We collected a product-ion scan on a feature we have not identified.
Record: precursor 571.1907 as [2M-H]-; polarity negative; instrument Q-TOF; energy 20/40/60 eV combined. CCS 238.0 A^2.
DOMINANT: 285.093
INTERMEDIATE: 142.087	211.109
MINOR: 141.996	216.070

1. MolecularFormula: C12H18N2O4S
2. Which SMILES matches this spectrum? O=C(CN1CSCC1=O)NC1CCC(C(=O)O)CC1
